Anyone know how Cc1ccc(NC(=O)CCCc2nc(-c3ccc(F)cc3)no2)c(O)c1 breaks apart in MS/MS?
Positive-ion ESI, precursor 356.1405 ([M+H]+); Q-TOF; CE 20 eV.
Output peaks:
96.0448:26[C5H6NO+] 124.0761:183[C7H10NO+] 137.0515:93[C7H6FN2+] 151.0672:27[C8H8FN2+] 191.0619:361[C10H8FN2O+] 192.1023:41[C11H14NO2+] 202.0868:93 205.0777:371[C11H10FN2O+] 220.0973:102 233.0724:999[C12H10FN2O2+] 338.1306:88[C19H17FN3O2+] 356.1412:63[C19H19FN3O3+]
Collision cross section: 186.6
